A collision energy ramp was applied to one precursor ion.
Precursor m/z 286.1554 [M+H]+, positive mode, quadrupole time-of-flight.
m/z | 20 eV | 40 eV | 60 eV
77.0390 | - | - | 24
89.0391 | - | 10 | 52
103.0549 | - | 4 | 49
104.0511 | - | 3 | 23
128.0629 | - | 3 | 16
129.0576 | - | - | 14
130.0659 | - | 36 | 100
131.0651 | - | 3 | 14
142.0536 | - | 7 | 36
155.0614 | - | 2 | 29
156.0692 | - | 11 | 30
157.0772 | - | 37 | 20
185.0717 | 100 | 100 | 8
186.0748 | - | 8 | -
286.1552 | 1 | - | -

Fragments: 185.0717 C11H9N2O+, 157.0772 C10H9N2+, 156.0692 C10H8N2+, 155.0614 C10H7N2+, 142.0536 C9H6N2+, 104.0511 C7H6N+, 103.0549 C8H7+, 89.0391 C7H5+
Formula: C16H19N3O2
Smiles: C(OC)C1(NC(=O)c2ccc(-n3cccn3)c(C)c2)CC1
